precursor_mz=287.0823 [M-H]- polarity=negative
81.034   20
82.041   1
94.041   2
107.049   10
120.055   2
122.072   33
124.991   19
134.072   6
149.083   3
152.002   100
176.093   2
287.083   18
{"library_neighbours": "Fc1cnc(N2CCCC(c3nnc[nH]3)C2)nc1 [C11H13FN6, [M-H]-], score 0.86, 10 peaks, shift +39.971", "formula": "C13H13ClN6", "groups": "nitrile, pyridine, piperidine, aryl chloride", "smiles": "N#Cc1nc(N2CCCC(c3nnc[nH]3)C2)ccc1Cl", "instrument": "Bruker timsTOF Pro 2", "collision_energy": "40 eV", "ccs": "166.9"}
